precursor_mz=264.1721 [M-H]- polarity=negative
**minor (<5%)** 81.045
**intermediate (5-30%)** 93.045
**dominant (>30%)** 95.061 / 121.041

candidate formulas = C14H23N3O2 (+1.3 ppm), C11H24FN3O3 (-3.0 ppm), C9H24ClN7 (+4.5 ppm), C13H28ClNO2 (-5.6 ppm); 7 CHNOPSFCl formulas within 10 ppm
formula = C14H23N3O2
fragments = 121.041 C6H5N2O-, 95.061 C5H7N2-, 93.045 C5H5N2-, 81.045 C4H5N2-
groups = amide; alcohol; pyrrolidine; pyrazole
smiles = Cc1cc(CC(=O)N2CCC(CO)(C(C)C)C2)n[nH]1
instrument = Bruker timsTOF Pro 2
collision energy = 40 eV
ccs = 163.8
